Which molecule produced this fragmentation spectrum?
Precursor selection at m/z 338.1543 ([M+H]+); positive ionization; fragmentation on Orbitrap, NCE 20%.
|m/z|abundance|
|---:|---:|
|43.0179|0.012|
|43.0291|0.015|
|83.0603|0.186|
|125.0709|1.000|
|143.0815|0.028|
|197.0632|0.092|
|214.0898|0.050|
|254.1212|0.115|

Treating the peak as [M+H]+ leaves a neutral of 338.1543 - 1.0073 = 337.1470 Da.
Of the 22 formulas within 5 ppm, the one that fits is C16H23N3O3S (+3.0 ppm, RDBE 7).
Subformula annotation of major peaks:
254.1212 C13H20NO2S+, loss of C3H4N2O
214.0898 C10H16NO2S+, loss of C6H8N2O
197.0632 C10H13O2S+, loss of C6H11N3O
125.0709 C6H9N2O+, loss of C10H15NO2S
83.0603 C4H7N2+, loss of C12H17NO3S
The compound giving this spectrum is 4-tert-butyl-N-[2-(5-methyl-1,2,4-oxadiazol-3-yl)propan-2-yl]benzene-1-sulfonamide, C16H23N3O3S, SMILES Cc1nc(C(C)(C)NS(=O)(=O)c2ccc(C(C)(C)C)cc2)no1.
